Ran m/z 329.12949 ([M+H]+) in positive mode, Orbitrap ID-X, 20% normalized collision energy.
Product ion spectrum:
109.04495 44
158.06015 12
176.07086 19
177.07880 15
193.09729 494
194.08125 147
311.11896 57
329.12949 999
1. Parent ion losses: H2O (water) to 311.11896
2. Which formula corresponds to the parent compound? C18H17FN2O3
3. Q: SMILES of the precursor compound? O=C(Cc1ccc(F)cc1)NCc1ccc(C(=O)O)c(C2CC2)n1
